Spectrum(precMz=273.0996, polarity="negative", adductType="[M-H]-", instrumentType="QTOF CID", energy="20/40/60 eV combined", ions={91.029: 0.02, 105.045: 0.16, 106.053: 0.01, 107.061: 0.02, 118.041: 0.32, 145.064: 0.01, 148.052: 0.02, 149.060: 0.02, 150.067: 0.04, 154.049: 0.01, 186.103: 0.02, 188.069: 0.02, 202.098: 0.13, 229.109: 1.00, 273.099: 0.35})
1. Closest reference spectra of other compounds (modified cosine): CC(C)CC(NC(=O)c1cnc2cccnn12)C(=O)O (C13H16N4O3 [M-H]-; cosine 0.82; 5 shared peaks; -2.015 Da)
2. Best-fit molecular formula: C13H14N4O3
3. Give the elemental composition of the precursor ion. C13H13N4O3-
4. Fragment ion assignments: 229.109 C12H13N4O-, 202.098 C11H12N3O-, 118.041 C6H4N3-
5. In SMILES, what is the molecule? O=C(O)C1CCCCN1C(=O)c1cnc2cccnn12
